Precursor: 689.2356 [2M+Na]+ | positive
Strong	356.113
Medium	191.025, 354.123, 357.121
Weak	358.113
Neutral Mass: 333.1244
Formula: C17H20ClN3O2
Smiles: Cn1cc(C2CCN(C(=O)COCc3ccccc3Cl)C2)cn1
Name: 2-[(2-chlorophenyl)methoxy]-1-[3-(1-methyl-1H-pyrazol-4-yl)pyrrolidin-1-yl]ethan-1-one
Instrument: Bruker timsTOF Pro 2
Collision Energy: 60 eV
Ccs: 260.8
